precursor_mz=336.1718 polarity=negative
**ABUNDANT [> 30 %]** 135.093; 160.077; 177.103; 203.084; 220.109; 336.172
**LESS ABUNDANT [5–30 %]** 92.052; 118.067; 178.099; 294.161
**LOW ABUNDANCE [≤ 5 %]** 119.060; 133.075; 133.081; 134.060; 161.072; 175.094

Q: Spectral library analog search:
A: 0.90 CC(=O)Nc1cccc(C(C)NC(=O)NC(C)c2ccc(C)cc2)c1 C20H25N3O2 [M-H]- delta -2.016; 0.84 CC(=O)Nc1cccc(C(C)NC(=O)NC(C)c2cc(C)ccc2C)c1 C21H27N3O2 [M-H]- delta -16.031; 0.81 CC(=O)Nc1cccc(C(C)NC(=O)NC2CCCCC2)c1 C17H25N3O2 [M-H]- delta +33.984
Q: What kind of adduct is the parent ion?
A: [M-H]-
Q: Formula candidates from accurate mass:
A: C20H23N3O2 (+0.1 ppm), C12H27N5O4S (+2.1 ppm), C14H25F2N3O4 (-6.6 ppm); 29 CHNOPSFCl formulas within 10 ppm
Q: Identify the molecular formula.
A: C20H23N3O2
Q: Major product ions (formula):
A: 294.161 C18H20N3O-, 220.109 C11H14N3O2-, 203.084 C11H11N2O2-, 178.099 C9H12N3O-, 177.103 C10H13N2O-, 160.077 C10H10NO-, 135.093 C8H11N2-, 118.067 C8H8N-
Q: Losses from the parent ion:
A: C2H2O (ketene) to 294.161
Q: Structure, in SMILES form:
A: CC(=O)Nc1cccc(C(C)NC(=O)NC2Cc3ccccc3C2)c1
Q: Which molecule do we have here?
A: N-[3-(1-{[(2,3-dihydro-1H-inden-2-yl)carbamoyl]amino}ethyl)phenyl]acetamide
Q: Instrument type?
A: Bruker timsTOF Pro 2
Q: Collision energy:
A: 20/40/60 eV combined
Q: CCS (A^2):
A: 182.5
